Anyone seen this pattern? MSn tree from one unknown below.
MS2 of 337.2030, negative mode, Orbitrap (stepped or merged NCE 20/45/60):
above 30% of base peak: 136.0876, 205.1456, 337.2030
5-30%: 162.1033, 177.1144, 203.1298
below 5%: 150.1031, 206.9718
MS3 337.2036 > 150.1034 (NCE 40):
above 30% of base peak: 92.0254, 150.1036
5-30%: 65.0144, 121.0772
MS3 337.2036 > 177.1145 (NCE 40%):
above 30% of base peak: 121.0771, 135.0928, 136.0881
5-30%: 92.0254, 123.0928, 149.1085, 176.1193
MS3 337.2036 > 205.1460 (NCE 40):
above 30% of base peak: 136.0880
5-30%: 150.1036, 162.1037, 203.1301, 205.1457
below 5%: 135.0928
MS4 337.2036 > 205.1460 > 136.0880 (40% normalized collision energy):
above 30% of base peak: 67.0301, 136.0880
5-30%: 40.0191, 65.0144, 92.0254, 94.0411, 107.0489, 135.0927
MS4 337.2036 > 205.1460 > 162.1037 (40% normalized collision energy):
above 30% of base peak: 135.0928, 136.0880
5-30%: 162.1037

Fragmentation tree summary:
C20H25N4O- -(C12H13NO)-> C8H12N3-
C20H25N4O- -(C11H12O)-> C9H13N4-
C20H25N4O- -(C9H8O)-> C11H17N4- -(C4H7N)-> C7H10N3-
C20H25N4O- -(C9H8O)-> C11H17N4- -(C2H5N)-> C9H12N3-
What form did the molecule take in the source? [M-H]-. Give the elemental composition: C20H26N4O. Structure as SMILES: CC(C)c1nccc(NC2CCN(C(=O)CCc3ccccc3)C2)n1.
